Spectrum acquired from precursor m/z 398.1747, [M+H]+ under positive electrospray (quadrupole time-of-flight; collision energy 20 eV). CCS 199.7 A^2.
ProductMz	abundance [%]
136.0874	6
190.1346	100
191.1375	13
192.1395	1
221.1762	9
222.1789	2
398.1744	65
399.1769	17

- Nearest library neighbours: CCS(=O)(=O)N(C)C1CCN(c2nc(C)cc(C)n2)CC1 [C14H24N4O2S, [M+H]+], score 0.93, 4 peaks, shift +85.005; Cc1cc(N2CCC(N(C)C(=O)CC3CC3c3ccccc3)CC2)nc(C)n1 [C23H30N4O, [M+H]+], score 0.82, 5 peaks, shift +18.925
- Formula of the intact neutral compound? C21H24ClN5O
- Resolved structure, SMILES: Cc1cc(CN2CCC(N(C)C(=O)c3[nH]c4ccccc4c3Cl)CC2)ncn1
